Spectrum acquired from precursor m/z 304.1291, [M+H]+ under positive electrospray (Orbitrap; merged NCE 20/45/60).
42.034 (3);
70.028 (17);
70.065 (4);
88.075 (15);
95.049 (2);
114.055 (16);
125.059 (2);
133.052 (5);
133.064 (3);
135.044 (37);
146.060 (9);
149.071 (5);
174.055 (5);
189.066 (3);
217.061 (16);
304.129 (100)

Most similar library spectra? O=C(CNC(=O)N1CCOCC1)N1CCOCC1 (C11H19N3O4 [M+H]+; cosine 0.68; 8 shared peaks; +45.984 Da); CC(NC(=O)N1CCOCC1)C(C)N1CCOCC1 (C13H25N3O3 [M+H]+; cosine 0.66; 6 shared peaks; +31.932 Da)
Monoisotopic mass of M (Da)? 303.1219
Which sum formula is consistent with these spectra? C15H17N3O4
Identify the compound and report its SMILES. COc1ccc(-c2nnc(CC(=O)N3CCOCC3)o2)cc1
Record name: 2-[5-(4-METHOXYPHENYL)-1,3,4-OXADIAZOL-2-YL]-1-(MORPHOLIN-4-YL)ETHAN-1-ONE
